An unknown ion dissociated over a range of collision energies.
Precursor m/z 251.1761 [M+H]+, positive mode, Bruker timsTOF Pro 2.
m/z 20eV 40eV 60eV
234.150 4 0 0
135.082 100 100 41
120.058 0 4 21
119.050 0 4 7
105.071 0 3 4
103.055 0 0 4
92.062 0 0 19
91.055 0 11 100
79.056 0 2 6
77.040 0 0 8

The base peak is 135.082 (C9H11O+) when the collision energy is low and 91.055 (C7H7+) when it is high.
Annotate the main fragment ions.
135.082 C9H11O+, 120.058 C8H8O+, 92.062 C7H8+, 91.055 C7H7+
Assigned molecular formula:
C14H22N2O2
Please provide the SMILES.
COc1ccc(CN(C)C(=O)CCCN)cc1C
